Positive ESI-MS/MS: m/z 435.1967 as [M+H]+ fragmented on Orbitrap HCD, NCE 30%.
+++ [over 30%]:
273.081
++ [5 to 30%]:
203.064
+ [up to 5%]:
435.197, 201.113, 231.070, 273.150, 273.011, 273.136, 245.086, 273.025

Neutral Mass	434.1889
Formula	C23H26N6OS
Fragments	273.081 C13H13N4OS+, 203.064 C11H11N2S+
Smiles	Cc1ccc(N2CCn3c(SCC(=O)N4CCN(c5ccccc5)CC4)nnc32)cc1
